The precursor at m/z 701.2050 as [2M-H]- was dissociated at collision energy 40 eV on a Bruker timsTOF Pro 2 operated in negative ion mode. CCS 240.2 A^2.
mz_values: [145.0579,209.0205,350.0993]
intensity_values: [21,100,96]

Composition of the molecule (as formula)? C13H19F2N3O4S
Which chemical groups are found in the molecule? carboxylic acid; sulfonamide; piperidine; pyrazole
Top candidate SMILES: N1(S(=O)(=O)c2c(C(F)F)c(C)nn2C)CCCC(C)C1C(=O)O
